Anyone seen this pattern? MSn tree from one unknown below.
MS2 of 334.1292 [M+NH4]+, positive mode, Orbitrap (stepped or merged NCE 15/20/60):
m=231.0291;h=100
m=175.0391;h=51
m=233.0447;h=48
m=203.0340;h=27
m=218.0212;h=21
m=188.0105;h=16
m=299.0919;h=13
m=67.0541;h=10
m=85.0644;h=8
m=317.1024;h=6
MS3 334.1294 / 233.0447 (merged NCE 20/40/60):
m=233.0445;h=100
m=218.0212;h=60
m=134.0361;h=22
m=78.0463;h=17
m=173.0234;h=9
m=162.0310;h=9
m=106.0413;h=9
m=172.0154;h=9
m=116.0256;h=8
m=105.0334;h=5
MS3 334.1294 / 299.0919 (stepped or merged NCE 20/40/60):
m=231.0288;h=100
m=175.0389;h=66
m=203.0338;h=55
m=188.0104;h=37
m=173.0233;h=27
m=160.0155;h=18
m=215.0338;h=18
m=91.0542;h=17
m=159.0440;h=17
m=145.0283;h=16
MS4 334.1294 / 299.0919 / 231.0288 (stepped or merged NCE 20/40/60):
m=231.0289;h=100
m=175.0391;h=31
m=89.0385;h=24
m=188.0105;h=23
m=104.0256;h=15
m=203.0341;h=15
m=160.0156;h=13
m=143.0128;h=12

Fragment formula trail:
C17H20NO6+, minus C5H11NO gives C12H9O5+
C17H20NO6+, minus H5NO gives C17H15O5+, minus C5H8 gives C12H7O5+
Give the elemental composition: C17H16O6. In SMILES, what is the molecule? COc1c2ccoc2c(OCC2OC2(C)C)c2oc(=O)ccc12. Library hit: Byakangelicol. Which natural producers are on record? Angelica dahurica, Angelica pubescens, among others.
